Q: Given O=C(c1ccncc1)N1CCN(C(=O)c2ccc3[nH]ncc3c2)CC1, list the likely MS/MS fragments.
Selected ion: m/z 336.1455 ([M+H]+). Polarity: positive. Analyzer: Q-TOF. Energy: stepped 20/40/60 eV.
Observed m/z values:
336.1461, 100 "C18H18N5O2+"
334.1338, 16
317.1070, 20
164.1186, 59 "C9H14N3+"
145.0401, 75 "C8H5N2O+"
121.0764, 21 "C7H9N2+"
117.0451, 21 "C7H5N2+"
93.0448, 13 "C5H5N2+"
90.0341, 8 "C6H4N+"
80.0495, 14 "C5H6N+"
79.0418, 6 "C5H5N+"
70.0653, 8 "C4H8N+"
CCS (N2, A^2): 188.3
